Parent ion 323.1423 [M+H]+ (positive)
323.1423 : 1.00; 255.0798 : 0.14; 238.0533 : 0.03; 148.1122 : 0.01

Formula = C16H22N2O3S
Smiles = O=C(NC1CCCC1)c1ccc(N2CCCCS2(=O)=O)cc1
Name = N-cyclopentyl-4-(1,1-dioxido-1,2-thiazinan-2-yl)benzamide
Instrument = Orbitrap ID-X
Collision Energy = NCE 20
